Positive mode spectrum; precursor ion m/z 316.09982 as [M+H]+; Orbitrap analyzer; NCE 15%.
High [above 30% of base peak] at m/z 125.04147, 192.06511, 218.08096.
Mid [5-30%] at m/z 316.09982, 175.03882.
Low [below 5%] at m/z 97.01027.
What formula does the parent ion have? C17H18NO3S+. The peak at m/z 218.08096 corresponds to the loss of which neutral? C5H6S. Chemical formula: C17H17NO3S. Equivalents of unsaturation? 10. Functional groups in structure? amide; methoxy; benzene ring; furan; thiophene. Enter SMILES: COc1cccc2cc(C(=O)NC(C)Cc3cccs3)oc12.
